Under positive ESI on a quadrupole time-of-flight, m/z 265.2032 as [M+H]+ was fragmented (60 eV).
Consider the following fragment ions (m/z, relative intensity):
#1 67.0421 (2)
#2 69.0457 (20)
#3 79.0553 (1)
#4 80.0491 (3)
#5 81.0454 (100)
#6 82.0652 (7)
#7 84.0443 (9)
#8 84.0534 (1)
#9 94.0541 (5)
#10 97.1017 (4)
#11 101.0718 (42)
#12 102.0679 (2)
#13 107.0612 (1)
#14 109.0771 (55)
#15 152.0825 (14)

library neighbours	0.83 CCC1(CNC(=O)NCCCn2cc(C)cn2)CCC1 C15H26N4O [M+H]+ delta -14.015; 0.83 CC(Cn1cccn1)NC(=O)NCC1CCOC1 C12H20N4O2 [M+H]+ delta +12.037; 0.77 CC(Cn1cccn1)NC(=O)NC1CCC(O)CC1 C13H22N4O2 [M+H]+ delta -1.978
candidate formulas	C12H29N2O2P (-2.8 ppm), C14H24N4O (+3.5 ppm), C13H28O5 (+8.5 ppm), C7H21FN10 (+9.3 ppm), C11H28N4OS (-9.3 ppm); 7 CHNOPSFCl formulas within 10 ppm
formula	C14H24N4O
precursor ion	C14H25N4O+
fragments	152.0825 C7H10N3O+; 109.0771 C6H9N2+; 101.0718 C4H9N2O+; 81.0454 C4H5N2+; 69.0457 C3H5N2+
groups	urea, pyrazole
smiles	O=C(NC(C)Cn1cccn1)NC1CCCCC1C
